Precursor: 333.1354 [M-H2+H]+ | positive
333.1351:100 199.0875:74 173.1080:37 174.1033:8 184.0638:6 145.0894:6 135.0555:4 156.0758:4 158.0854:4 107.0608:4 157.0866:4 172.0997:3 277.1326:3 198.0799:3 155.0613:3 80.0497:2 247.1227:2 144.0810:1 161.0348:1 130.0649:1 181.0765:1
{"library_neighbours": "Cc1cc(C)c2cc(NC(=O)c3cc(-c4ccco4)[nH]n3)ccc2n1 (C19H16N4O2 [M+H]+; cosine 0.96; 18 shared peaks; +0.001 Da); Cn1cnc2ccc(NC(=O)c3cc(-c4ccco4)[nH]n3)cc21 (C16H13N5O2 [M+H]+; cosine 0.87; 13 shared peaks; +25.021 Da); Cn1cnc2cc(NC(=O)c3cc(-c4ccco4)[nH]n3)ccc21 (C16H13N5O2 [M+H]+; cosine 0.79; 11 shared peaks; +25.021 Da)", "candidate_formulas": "C19H18N4O2 (+2.4 ppm), C14H19ClN8 (+4.9 ppm), C8H24ClFN8OS (-8.6 ppm); 57 CHNOPSFCl formulas within 10 ppm", "formula": "C19H18N4O2", "fragments": "199.0875 C12H11N2O+, 174.1033 C10H12N3+, 173.1080 C11H13N2+", "smiles": "Cn1cc(-c2cccc(CNC(=O)c3ccc(C(N)=O)cc3)c2)cn1", "instrument": "Bruker timsTOF Pro 2", "collision_energy": "20/40/60 eV combined", "ccs": "183.9"}
